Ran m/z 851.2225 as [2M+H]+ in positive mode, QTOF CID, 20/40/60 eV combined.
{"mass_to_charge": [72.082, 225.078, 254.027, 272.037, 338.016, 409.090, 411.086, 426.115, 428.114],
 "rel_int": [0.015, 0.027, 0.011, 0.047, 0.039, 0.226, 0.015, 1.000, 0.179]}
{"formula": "C18H23N3O5S2", "fragments": "426.115 C18H24N3O5S2+", "smiles": "CCN(CC)S(=O)(=O)c1cc(C(=O)Nc2cccc(S(N)(=O)=O)c2)ccc1C"}
